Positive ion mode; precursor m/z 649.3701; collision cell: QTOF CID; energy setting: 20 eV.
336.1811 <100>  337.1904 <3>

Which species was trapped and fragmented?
[2M+Na]+
So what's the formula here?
C17H23N5O
Compute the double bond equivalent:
9
